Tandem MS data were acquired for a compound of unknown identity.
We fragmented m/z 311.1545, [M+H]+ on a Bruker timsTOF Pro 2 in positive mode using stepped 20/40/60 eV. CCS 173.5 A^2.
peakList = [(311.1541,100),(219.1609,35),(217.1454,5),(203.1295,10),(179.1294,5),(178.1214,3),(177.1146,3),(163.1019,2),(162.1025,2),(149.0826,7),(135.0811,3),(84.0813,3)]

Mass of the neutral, [M+H]+ basis: 311.1545 - 1.0073 = 310.1472 Da
Q: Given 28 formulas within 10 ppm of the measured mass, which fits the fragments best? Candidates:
C14H22N4O2S +2.8 ppm, 100%
C13H24ClFN2O3 +4.1 ppm, 96%
C16H20F2N2O2 -6.6 ppm, 100%
C16H23ClN2O2 +7.8 ppm, 97%
C15H23N2O3P +8.4 ppm, 97%
Coverage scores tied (C14H22N4O2S, C16H20F2N2O2); formula set to C14H22N4O2S (+2.8 ppm, RDBE 6).
Assign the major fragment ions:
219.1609 C12H19N4+, loss of C2H4O2S
217.1454 C12H17N4+, loss of C2H6O2S
203.1295 C11H15N4+, loss of C3H8O2S
179.1294 C9H15N4+, loss of C5H8O2S
149.0826 C7H9N4+, loss of C7H14O2S
Hence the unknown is O=S1(=O)CCCC1CNc1cc(N2CCCCC2)ncn1, corresponding to C14H22N4O2S.
